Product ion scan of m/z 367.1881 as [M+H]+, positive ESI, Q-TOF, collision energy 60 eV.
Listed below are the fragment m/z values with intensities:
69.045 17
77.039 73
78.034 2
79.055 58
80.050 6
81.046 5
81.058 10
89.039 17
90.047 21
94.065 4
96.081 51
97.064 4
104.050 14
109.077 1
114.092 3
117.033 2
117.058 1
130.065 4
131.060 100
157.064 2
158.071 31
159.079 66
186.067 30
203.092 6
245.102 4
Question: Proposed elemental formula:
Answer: C19H22N6O2
Question: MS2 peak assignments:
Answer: 186.067 C10H8N3O+; 158.071 C9H8N3+; 131.060 C8H7N2+; 96.081 C6H10N+; 90.047 C7H6+; 89.039 C7H5+; 79.055 C6H7+; 77.039 C6H5+
Question: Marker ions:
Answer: 77.039 = phenyl
Question: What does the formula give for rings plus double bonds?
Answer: 12
Question: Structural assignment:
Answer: O=C(Cc1ccc(-n2cnnc2)cc1)NC1CC(Cn2cccn2)CC1O
Question: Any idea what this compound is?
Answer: rac-N-[(1R,2R)-2-hydroxy-4-[(1H-pyrazol-1-yl)methyl]cyclopentyl]-2-[4-(4H-1,2,4-triazol-4-yl)phenyl]acetamide
